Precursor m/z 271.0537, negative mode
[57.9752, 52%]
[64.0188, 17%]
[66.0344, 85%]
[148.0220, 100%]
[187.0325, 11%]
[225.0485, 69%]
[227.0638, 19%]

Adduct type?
[M-H]-
Neutral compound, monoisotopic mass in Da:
272.0619
From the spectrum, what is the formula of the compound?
C14H12N2O2S
Which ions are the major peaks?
227.0638 C13H11N2S-, 225.0485 C13H9N2S-, 148.0220 C8H6NS-, 66.0344 C4H4N-, 64.0188 C4H2N-
Annotated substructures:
carboxylic acid, pyridine, thiophene
Structure, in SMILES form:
Cc1cc(C)c2c(-n3cccc3)c(C(=O)O)sc2n1
Instrument:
Orbitrap ID-X
Energy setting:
NCE 60%
